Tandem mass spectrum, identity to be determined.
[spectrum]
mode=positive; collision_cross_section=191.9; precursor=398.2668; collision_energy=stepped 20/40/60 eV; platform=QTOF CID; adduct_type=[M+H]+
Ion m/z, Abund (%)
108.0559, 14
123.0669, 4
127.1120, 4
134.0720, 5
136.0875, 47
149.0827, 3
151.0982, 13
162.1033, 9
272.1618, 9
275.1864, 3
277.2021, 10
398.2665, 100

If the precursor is [M+H]+, then M = 398.2668 - 1.0073 = 397.2595 Da.
Taking C21H31N7O from the 36 candidates at 10 ppm (+1.3 ppm error, RDBE 10).
Interpreting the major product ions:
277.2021 C15H25N4O+, loss of C6H7N3
272.1618 C13H18N7+, loss of C8H14O
162.1033 C9H12N3+, loss of C12H20N4O
151.0982 C7H11N4+, loss of C14H21N3O
136.0875 C7H10N3+, loss of C14H22N4O
134.0720 C7H8N3+, loss of C14H24N4O
127.1120 C8H15O+, loss of C13H17N7
123.0669 C5H7N4+, loss of C16H25N3O
108.0559 C5H6N3+, loss of C16H26N4O
Q: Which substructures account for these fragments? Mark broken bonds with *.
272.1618 *Nc1cc(N2CCCN(c3cccnn3)CC2)ncn1
162.1033 *CCCN(CC*)c1cccnn1
127.1120 *C1CCCOC1C(C)C
Annotated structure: N-[2-(propan-2-yl)oxan-3-yl]-6-[4-(pyridazin-3-yl)-1,4-diazepan-1-yl]pyrimidin-4-amine (C21H31N7O), CC(C)C1OCCCC1Nc1cc(N2CCCN(c3cccnn3)CC2)ncn1
